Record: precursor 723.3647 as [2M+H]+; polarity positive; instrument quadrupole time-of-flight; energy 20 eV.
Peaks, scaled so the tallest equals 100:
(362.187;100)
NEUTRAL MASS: 361.1790
FORMULA: C22H23N3O2
